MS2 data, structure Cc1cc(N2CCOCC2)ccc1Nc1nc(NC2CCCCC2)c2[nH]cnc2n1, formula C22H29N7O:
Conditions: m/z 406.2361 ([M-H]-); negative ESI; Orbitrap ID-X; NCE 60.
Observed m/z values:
• m/z 308.125 intensiteit 100.0 [C15H14N7O-]
• m/z 216.113 intensiteit 95.2
• m/z 406.235 intensiteit 90.3 [C22H28N7O-]
• m/z 322.141 intensiteit 82.5 [C16H16N7O-]
• m/z 324.157 intensiteit 75.3 [C16H18N7O-]
• m/z 107.036 intensiteit 69.4
• m/z 106.028 intensiteit 60.8
• m/z 360.193 intensiteit 43.6 [C20H22N7-]
• m/z 335.185 intensiteit 31.9
• m/z 282.135 intensiteit 26.6
• m/z 132.031 intensiteit 26.5 [C5H2N5-]
• m/z 307.130 intensiteit 25.8 [C16H15N6O-]
• m/z 253.107 intensiteit 20.9
• m/z 278.115 intensiteit 19.5 [C14H12N7-]
• m/z 280.129 intensiteit 19.1 [C14H14N7-]
• m/z 362.208 intensiteit 17.2 [C20H24N7-]
• m/z 323.148 intensiteit 14.7 [C16H17N7O-]
• m/z 67.030 intensiteit 13.7
• m/z 171.080 intensiteit 9.6
